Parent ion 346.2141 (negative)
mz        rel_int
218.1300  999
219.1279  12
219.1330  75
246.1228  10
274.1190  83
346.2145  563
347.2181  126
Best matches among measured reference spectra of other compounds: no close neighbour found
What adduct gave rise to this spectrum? [M-H]-
MolecularFormula: C19H29N3O3
Fragment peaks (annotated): 274.1190 C14H16N3O3-; 218.1300 C12H16N3O-
Proposed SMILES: CCC(C)C(OC)C(=O)Nc1ccc(C(=O)N2CCN(C)CC2)cc1
What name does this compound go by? 2-methoxy-3-methyl-N-[4-(4-methylpiperazine-1-carbonyl)phenyl]pentanamide
MS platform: Bruker timsTOF Pro 2
Energy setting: 40 eV
Collision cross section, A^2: 198.9
